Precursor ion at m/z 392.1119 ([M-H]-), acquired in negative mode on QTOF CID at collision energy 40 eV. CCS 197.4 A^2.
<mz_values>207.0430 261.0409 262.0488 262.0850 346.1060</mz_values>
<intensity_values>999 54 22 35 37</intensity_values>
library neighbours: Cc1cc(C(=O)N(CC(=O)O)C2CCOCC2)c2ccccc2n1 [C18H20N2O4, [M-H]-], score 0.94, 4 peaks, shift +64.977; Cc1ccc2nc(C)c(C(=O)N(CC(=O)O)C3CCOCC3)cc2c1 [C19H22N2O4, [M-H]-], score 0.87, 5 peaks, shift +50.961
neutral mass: 393.1188
formula: C20H18F3NO4
precursor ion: C20H17F3NO4-
fragments: 346.1060 C19H15F3NO2-, 262.0850 C15H11F3N-, 207.0430 C12H6F3-
neutral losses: CH2O2 (formic acid (or H2O + CO)) to 346.1060
rdbe: 11
smiles: O=C(O)CN(C(=O)c1ccc(-c2cc(F)c(F)c(F)c2)cc1)C1CCOCC1
